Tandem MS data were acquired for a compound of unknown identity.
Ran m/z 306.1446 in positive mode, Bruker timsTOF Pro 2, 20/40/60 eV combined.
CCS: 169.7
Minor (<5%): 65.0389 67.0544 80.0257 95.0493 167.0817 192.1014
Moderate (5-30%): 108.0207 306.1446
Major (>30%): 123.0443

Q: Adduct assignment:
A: [M+H]+
Q: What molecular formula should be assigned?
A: C15H19N3O4
Q: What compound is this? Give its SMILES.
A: CCc1occc1C(=O)NC1COCC1Oc1cnn(C)c1
